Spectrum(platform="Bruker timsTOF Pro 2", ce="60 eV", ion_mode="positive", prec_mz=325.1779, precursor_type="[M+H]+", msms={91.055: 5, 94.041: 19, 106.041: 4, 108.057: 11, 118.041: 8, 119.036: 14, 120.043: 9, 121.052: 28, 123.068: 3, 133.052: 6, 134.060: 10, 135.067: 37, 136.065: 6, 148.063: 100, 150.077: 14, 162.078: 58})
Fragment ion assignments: 162.078 C7H8N5+, 150.077 C6H8N5+, 148.063 C6H6N5+, 133.052 C6H5N4+, 121.052 C5H5N4+, 119.036 C5H3N4+, 91.055 C7H7+. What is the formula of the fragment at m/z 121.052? C5H5N4+. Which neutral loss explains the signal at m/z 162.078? C10H13NO. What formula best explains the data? C17H20N6O. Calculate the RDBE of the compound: 11. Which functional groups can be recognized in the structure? amide; benzene ring; imidazole; pyrimidine. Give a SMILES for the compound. CC(CNC(=O)CN(C)c1ncnc2nc[nH]c12)c1ccccc1. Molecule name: 2-[methyl(7H-purin-6-yl)amino]-N-(2-phenylpropyl)acetamide.
